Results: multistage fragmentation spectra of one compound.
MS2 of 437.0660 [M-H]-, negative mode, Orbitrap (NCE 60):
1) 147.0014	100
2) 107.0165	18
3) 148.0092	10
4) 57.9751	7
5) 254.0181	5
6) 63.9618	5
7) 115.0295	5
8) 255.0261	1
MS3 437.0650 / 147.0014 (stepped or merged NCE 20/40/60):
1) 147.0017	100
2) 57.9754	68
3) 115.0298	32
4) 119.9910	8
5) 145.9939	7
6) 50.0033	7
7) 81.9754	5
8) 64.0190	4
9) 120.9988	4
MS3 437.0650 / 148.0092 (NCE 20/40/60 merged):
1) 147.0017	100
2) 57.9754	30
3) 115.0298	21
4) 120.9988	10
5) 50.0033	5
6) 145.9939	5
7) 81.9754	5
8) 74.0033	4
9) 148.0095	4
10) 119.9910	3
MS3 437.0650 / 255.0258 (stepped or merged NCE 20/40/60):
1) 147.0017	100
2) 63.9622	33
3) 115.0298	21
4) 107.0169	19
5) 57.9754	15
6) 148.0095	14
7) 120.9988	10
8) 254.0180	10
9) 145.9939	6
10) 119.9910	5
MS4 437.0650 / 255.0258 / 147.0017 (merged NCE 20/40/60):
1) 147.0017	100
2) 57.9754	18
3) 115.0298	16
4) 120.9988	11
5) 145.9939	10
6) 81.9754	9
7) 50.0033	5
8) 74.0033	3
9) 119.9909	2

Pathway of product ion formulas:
C19H21N2O4S3-, minus C12H18O4S2 gives C7H3N2S-
C19H21N2O4S3-, minus C12H17O4S2 gives C7H4N2S-
C19H21N2O4S3-, minus C9H10O2S gives C10H11N2O2S2-, minus C3H8O2S gives C7H3N2S-
Formula	C19H22N2O4S3
Name	1-(2,5-DIMETHYLPHENYL)-N-[2-(PROPANE-1-SULFONYL)-1,3-BENZOTHIAZOL-6-YL]METHANESULFONAMIDE
Smiles	CCCS(=O)(=O)c1nc2ccc(NS(=O)(=O)Cc3cc(C)ccc3C)cc2s1
